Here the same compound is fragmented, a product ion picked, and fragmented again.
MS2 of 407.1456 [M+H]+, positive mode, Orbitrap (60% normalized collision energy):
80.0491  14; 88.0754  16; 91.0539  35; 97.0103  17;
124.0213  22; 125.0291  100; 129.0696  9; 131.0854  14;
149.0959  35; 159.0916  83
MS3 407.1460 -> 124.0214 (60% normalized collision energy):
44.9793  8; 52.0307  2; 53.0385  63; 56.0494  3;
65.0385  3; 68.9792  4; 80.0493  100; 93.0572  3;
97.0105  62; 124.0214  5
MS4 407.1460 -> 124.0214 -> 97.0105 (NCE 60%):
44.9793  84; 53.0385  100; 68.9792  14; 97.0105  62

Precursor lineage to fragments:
C20H27N2O3S2+ -(C14H21NO3S)-> C6H6NS+ -(CHN)-> C5H5S+
Formula	C20H26N2O3S2
Smiles	O=S(=O)(NCC(c1cccs1)N1CCOCC1)c1ccc2c(c1)CCCC2
